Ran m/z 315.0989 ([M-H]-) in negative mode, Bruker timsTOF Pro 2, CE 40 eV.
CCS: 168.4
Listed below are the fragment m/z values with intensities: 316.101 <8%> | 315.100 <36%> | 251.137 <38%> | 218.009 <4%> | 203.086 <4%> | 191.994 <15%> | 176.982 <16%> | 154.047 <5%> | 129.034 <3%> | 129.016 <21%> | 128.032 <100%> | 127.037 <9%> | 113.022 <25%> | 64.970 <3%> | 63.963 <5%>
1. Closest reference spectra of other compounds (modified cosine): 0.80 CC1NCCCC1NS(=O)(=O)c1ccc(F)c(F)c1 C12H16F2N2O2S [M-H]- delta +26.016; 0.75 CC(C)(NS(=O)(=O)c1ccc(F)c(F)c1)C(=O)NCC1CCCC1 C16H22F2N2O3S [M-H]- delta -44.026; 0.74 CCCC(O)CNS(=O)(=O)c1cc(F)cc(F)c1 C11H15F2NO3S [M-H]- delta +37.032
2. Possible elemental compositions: C14H18F2N2O2S (+1.5 ppm), C10H17N6O4P (+4.1 ppm), C8H21ClN6O3S (-7.2 ppm), C12H17F5N2S (+9.2 ppm); 61 CHNOPSFCl formulas within 10 ppm
3. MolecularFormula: C14H18F2N2O2S
4. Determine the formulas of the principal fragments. 218.009 C8H6F2NO2S-, 203.086 C8H15N2O2S-, 191.994 C6H4F2NO2S-, 113.022 C6H3F2-, 63.963 O2S-
5. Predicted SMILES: O=S(=O)(NC1CCN2CCCCC12)c1cc(F)cc(F)c1
